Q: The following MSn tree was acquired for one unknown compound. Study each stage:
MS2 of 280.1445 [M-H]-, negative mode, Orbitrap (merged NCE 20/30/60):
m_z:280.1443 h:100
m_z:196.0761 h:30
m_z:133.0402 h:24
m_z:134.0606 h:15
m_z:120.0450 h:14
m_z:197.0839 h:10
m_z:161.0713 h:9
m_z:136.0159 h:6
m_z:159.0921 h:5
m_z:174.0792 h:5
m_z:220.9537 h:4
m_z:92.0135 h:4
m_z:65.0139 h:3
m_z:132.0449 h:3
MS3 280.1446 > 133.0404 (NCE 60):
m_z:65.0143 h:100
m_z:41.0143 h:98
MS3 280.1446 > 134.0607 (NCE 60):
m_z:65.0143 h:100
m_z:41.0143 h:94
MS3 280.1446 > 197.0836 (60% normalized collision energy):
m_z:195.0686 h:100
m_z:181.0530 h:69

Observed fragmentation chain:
C17H18N3O- -(C4H7N2)-> C13H11NO-
{"formula": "C17H19N3O", "class": "Amines", "name": "phentolamine", "smiles": "Cc1ccc(N(CC2=NCCN2)c2cccc(O)c2)cc1"}
